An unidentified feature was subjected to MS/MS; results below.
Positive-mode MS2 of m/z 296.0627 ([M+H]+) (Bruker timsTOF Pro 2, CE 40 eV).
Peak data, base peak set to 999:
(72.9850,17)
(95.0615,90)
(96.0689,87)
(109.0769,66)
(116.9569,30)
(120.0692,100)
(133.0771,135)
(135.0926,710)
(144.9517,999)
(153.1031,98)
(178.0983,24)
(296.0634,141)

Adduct [M+H]+ -> M = 296.0627 - 1.0073 = 295.0554 Da
Of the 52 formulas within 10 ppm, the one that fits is C13H14ClN3OS (+2.8 ppm, RDBE 8).
So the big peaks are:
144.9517 C5H2ClOS+, loss of C8H13N3
135.0926 C8H11N2+, loss of C5H4ClNOS
109.0769 C6H9N2+, loss of C7H6ClNOS
96.0689 C5H8N2+, loss of C8H7ClNOS
95.0615 C5H7N2+, loss of C8H8ClNOS
Spectrum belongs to 5-chloro-N-{2-methyl-5H,6H,7H,8H-imidazo[1,2-a]pyridin-6-yl}thiophene-2-carboxamide (C13H14ClN3OS); structure given as Cc1cn2c(n1)CCC(NC(=O)c1ccc(Cl)s1)C2.
